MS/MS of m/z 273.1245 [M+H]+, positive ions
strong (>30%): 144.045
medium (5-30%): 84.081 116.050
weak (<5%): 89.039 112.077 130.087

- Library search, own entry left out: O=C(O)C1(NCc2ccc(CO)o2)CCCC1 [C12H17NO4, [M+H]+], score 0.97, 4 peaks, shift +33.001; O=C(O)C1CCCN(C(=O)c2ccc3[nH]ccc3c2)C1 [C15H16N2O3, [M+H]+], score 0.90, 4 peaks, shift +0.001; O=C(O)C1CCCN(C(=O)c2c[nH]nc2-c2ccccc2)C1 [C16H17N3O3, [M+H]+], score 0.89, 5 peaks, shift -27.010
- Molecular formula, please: C15H16N2O3
- Write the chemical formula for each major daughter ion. 144.045 C9H6NO+, 116.050 C8H6N+, 84.081 C5H10N+
- Telltale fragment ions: 84.081 = tetrahydropyridinium (piperidine type)
- Identify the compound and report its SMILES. c1[nH]c2ccccc2c1C(=O)N1CCCC(C(=O)O)C1
- Instrument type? Bruker timsTOF Pro 2
- Which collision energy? 40 eV
